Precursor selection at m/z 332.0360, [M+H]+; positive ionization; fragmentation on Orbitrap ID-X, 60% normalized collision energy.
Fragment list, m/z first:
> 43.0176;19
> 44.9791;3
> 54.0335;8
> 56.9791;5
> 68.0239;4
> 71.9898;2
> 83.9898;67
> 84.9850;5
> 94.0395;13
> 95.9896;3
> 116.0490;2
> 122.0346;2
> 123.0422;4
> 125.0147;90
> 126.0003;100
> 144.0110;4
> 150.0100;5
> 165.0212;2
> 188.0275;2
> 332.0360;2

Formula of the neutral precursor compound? C14H10ClN5OS
What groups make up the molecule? benzene ring, aryl chloride
Canonical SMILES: Cc1cc(-c2nn3c(Cc4ccc(Cl)cc4)nnc3s2)no1
